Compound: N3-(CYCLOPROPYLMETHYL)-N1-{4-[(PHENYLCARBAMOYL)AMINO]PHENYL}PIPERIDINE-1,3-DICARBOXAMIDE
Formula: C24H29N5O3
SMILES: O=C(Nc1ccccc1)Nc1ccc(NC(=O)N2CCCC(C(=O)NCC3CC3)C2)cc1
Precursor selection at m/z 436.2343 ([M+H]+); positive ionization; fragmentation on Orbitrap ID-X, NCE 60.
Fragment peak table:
{"msms": [[84.0804,100,"C5H10N+"],[55.0539,85,"C4H7+"],[112.0754,41,"C6H10NO+"],[155.0814,13,"C7H11N2O2+"],[56.0492,8,"C3H6N+"],[94.0648,7,"C6H8N+"],[166.1226,5,"C10H16NO+"],[138.1275,3,"C9H16N+"],[137.0707,3,"C7H9N2O+"],[67.0539,3,"C5H7+"],[110.0597,2,"C6H8NO+"],[183.1496,2,"C10H19N2O+"],[53.0383,2,"C4H5+"]]}
